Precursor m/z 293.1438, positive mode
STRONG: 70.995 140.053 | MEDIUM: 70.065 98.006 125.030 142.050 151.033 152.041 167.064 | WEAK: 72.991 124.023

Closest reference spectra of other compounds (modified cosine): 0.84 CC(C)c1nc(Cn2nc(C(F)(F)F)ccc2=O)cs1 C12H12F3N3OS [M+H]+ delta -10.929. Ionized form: [M+H]+. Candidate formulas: C14H20N4OS (+2.5 ppm), C15H21N2O2P (+8.4 ppm), C8H20ClF3N6 (-8.5 ppm); 24 CHNOPSFCl formulas within 10 ppm. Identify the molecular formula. C14H20N4OS. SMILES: CC(Cn1ccnc1)NC(=O)Cc1csc(C(C)C)n1. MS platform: Bruker timsTOF Pro 2. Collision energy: 60 eV. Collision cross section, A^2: 168.2.
